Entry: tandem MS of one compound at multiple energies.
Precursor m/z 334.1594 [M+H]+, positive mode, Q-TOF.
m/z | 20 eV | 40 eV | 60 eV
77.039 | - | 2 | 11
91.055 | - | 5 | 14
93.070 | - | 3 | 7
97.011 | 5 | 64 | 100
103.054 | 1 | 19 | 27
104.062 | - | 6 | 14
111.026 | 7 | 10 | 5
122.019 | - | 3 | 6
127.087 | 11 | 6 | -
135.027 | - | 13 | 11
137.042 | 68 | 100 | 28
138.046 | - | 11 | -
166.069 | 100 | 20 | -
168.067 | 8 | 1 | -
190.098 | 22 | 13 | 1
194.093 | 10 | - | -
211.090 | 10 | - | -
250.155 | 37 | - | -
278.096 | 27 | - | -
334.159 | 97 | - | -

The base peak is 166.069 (C9H12NS+) when the collision energy is low and 97.011 (C5H5S+) when it is high.
formula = C17H23N3O2S
smiles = CC(C)(C)c1cc(NC(=O)CN2CCCC2c2cccs2)on1
